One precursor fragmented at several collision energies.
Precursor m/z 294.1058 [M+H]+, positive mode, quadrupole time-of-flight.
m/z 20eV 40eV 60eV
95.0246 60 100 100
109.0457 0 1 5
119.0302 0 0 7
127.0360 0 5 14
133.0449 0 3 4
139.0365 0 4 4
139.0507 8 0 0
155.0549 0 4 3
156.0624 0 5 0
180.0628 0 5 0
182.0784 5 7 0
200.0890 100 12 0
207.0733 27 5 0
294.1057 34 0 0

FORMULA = C14H13F2N3O2
SMILES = O=C(c1cn[nH]c1)N1CCOC(c2ccc(F)c(F)c2)C1
